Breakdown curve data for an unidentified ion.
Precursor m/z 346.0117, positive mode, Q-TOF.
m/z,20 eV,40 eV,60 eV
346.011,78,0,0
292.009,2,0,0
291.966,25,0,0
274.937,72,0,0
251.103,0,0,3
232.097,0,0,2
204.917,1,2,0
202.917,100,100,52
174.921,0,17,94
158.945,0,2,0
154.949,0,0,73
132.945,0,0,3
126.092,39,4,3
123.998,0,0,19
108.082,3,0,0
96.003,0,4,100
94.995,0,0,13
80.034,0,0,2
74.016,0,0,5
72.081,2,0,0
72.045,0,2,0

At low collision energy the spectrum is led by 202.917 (C6H4BrOS+); at high energy, 96.003 (C5H4S+) takes over.
ADDUCT	[M+H]+
FRAGMENTS	291.966 C9H11BrNO3S+, 274.937 C9H8BrO3S+, 202.917 C6H4BrOS+, 174.921 C5H4BrS+, 154.949 C6H4Br+, 126.092 C7H12NO+, 123.998 C6H4OS+, 96.003 C5H4S+
FORMULA	C13H16BrNO3S
SMILES	O=C(CCS(=O)(=O)c1cccc(Br)c1)NC1CCC1
